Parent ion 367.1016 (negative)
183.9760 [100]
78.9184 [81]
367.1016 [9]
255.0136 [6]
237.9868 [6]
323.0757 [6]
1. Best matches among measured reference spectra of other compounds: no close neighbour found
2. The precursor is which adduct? [M-H]-
3. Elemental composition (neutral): C17H25BrN2O2
4. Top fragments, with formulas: 255.0136 C10H12BrN2O-, 183.9760 C7H7BrN-, 78.9184 Br-
5. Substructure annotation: amide; alcohol; tertiary amine; benzene ring; piperidine; aryl bromide
6. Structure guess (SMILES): Cc1cc(NC(=O)C(C)N2CCCC(C(C)O)C2)ccc1Br
7. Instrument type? Orbitrap ID-X
8. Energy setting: 45% (normalized)
